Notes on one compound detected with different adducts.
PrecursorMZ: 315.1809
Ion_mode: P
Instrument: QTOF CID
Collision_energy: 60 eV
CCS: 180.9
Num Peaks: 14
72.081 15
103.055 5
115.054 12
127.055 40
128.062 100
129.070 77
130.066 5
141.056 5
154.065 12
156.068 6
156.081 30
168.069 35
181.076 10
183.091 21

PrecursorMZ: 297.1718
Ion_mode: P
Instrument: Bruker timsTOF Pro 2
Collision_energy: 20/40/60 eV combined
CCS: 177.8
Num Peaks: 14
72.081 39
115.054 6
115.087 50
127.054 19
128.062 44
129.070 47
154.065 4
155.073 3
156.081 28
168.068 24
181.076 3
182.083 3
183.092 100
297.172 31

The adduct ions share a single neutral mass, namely 314.1736 from 315.1809 as [M+H]+; 314.1751 from 297.1718 as [M+H-H2O]+.
What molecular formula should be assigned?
C17H22N4O2
Label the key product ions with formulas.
from the [M+H-H2O]+ precursor, 183.092 C12H11N2+; 168.068 C11H8N2+; 154.065 C11H8N+; 115.087 C5H11N2O+; 72.081 C4H10N+
So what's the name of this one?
3-(2-hydroxy-2-methylpropyl)-1-{1-[4-(pyrimidin-5-yl)phenyl]ethyl}urea
Structure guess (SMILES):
CC(NC(=O)NCC(C)(C)O)c1ccc(-c2cncnc2)cc1
